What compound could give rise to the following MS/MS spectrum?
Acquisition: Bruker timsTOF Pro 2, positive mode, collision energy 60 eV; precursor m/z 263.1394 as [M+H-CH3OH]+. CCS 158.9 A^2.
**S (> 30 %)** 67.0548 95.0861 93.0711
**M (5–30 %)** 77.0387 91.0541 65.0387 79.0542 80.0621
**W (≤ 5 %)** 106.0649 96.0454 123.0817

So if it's [M+H-CH3OH]+, the molecule itself is 263.1394 + 31.0189 = 294.1583 Da.
Searched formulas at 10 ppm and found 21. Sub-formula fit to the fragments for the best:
C8H22N8O2S -1.0 ppm, 100%
C15H22N2O4 +1.3 ppm, 100%
C9H23N6O3P +4.8 ppm, 100%
Tied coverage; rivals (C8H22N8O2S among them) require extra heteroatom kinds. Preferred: C15H22N2O4, +1.3 ppm, RDBE 6.
Subformula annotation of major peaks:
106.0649 C7H8N+, loss of C7H11NO3
95.0861 C7H11+, loss of C7H8N2O3
93.0711 C7H9+, loss of C7H10N2O3
91.0541 C7H7+, loss of C7H12N2O3
80.0621 C6H8+, loss of C8H11N2O3
79.0542 C6H7+, loss of C8H12N2O3
77.0387 C6H5+, loss of C8H14N2O3
67.0548 C5H7+, loss of C9H12N2O3
65.0387 C5H5+, loss of C9H14N2O3
Substructure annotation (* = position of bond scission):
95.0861 *C1CCCCCC1*
93.0711 *C1CCCCCC1*
67.0548 *CCCCC*
We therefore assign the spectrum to COC(=O)C1CCCCCC1NC(=O)Cc1cc(C)on1, a compound of formula C15H22N2O4.
Be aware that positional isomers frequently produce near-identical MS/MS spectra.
